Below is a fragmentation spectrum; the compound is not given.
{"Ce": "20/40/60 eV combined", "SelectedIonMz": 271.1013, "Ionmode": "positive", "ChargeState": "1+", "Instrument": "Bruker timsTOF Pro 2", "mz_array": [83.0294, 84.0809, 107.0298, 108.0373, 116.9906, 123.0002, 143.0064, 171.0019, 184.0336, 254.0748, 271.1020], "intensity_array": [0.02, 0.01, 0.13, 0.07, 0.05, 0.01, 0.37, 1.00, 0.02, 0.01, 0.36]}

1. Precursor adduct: [M+H]+
2. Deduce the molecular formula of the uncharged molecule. C13H16ClFN2O
3. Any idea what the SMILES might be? Cc1cc(C(=O)N2CCC(CN)C2)c(Cl)cc1F
